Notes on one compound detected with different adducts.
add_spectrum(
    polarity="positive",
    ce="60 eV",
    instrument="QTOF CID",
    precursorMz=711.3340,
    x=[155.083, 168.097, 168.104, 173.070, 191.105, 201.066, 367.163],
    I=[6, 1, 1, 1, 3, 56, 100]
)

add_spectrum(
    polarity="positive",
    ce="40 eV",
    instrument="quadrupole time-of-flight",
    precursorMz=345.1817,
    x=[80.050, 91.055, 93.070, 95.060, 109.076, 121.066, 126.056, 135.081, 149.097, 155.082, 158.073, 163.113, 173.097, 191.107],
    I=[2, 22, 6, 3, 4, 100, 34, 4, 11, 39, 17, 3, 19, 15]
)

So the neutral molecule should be 344.1724 from 711.3340 as [2M+Na]+, 344.1744 from 345.1817 as [M+H]+.
Molecular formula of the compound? C19H24N2O4. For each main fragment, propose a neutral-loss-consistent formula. from the [M+H]+ precursor, 173.097 C12H13O+, 155.082 C7H11N2O2+, 126.056 C6H8NO2+, 121.066 C8H9O+, 91.055 C7H7+. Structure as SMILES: C1C(c2cc(CO)on2)CN1C(=O)CC(C)Cc1ccccc1OC. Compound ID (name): 1-{3-[5-(hydroxymethyl)-1,2-oxazol-3-yl]azetidin-1-yl}-4-(2-methoxyphenyl)-3-methylbutan-1-one.
